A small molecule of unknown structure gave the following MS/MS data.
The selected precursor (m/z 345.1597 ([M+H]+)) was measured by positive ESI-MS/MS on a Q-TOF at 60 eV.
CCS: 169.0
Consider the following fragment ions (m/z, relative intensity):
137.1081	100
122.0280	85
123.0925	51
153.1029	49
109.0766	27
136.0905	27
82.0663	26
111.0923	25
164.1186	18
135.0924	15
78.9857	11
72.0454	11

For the [M+H]+ case the neutral comes to 345.1597 - 1.0073 = 344.1524 Da.
Formula: C14H24N4O4S, +1.7 ppm, RDBE 5 (one of 62 candidates at 10 ppm).
Fragment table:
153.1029 C8H13N2O+, loss of C6H12N2O3S
137.1081 C8H13N2+, loss of C6H12N2O4S
123.0925 C7H11N2+, loss of C7H14N2O4S
122.0280 C3H8NO2S+, loss of C11H17N3O2
109.0766 C6H9N2+, loss of C8H16N2O4S
Matched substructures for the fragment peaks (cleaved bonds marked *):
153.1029 *OCC(*)c1c(C)nn(C)c1C
137.1081 *CC(*)c1c(C)nn(C)c1C
123.0925 *C(*)c1c(C)nn(C)c1C
122.0280 *CN(C)S(C)(=O)=O
Identified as N-methyl-N-{2-oxo-2-[3-(1,3,5-trimethyl-1H-pyrazol-4-yl)morpholin-4-yl]ethyl}methanesulfonamide (C14H24N4O4S); SMILES: Cc1c(C2COCCN2C(=O)CN(C)S(C)(=O)=O)c(C)nn1C
Note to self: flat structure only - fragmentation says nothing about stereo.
